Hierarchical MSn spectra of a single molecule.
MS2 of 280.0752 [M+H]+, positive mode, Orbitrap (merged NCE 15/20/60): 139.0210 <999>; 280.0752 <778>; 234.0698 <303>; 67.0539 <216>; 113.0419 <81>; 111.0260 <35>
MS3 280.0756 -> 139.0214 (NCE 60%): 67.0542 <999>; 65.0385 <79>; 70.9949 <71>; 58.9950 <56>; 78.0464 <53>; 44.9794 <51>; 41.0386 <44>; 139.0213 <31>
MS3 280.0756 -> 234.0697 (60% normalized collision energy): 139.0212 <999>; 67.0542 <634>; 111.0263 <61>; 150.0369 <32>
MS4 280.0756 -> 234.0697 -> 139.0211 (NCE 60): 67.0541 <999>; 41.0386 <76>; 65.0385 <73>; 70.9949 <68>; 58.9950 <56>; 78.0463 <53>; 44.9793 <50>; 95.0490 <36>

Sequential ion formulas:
C12H14N3O3S+ -(C5H7N3O2)-> C7H7OS+
C12H14N3O3S+ -(CH2O2)-> C11H12N3OS+ -(C4H5N3)-> C7H7OS+
Q: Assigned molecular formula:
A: C12H13N3O3S
Q: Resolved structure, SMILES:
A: Cc1cc(C(=O)Nc2cnn(CC(=O)O)c2)sc1C
